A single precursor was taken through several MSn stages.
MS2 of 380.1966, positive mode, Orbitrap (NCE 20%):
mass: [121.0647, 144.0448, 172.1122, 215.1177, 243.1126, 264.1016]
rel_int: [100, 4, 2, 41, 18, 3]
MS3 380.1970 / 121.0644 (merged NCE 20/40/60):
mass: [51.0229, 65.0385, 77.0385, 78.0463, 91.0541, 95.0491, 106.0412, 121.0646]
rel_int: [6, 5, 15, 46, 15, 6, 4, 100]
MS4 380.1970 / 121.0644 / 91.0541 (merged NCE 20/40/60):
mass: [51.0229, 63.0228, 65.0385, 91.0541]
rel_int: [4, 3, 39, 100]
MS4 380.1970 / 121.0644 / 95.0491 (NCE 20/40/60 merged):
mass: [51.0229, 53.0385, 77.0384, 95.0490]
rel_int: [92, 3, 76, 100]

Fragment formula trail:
C22H26N3O3+, minus C14H17N3O2 gives C8H9O+, minus CH2O gives C7H7+
C22H26N3O3+, minus C14H17N3O2 gives C8H9O+, minus C2H2 gives C6H7O+
Adduct	[M+H]+
Formula	C22H25N3O3
Smiles	COc1ccc(CNC(=O)C(NC(=O)c2cc3ccccc3[nH]2)C(C)C)cc1
Name	EiM08-08769
